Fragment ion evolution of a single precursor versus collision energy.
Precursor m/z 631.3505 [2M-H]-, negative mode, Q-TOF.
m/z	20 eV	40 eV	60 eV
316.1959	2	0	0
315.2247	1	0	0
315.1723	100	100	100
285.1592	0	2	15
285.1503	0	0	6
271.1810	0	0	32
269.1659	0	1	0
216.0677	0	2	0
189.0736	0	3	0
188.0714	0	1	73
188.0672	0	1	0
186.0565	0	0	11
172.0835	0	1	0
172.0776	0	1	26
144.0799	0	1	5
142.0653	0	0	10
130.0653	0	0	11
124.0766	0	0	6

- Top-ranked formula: C18H24N2O3
- Predicted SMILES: C1C(CC(=O)O)c2ccccc2N1CC(=O)N1CCC(C)CC1
